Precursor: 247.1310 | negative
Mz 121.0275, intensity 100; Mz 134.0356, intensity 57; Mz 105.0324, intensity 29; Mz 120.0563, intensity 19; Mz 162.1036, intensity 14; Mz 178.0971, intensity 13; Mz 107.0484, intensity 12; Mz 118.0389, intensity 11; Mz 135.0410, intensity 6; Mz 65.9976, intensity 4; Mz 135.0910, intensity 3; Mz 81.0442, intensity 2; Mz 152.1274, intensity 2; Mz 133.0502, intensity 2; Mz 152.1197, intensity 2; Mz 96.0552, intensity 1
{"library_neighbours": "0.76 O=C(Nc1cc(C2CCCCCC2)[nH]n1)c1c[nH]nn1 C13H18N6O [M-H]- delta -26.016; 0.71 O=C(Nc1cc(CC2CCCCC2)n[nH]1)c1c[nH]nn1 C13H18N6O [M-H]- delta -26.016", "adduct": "[M-H]-", "candidate_formulas": "C11H16N6O (-1.1 ppm), C16H18F2 (+2.5 ppm), C11H21FN2OS (+9.7 ppm); 11 CHNOPSFCl formulas within 10 ppm", "formula": "C11H16N6O", "smiles": "CC(C)CCc1cc(NC(=O)c2c[nH]nn2)[nH]n1", "instrument": "Bruker timsTOF Pro 2", "collision_energy": "60 eV", "ccs": "174.8"}
